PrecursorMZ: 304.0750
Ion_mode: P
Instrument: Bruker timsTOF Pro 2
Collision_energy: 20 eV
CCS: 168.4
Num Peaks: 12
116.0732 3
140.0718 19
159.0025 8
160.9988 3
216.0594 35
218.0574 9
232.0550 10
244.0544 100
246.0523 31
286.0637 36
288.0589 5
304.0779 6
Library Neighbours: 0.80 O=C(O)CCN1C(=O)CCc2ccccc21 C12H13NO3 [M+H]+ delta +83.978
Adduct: [M+H]+
Candidate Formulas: C12H7F2N7O (-1.0 ppm), C13H15ClFNO4 (+1.2 ppm), C10H12F2N5O2P (-6.4 ppm), C11H14ClF4NO2 (+9.3 ppm); 54 CHNOPSFCl formulas within 10 ppm
Formula: C13H15ClFNO4
Smiles: CCN(CCC(=O)O)C(=O)COc1ccc(F)c(Cl)c1
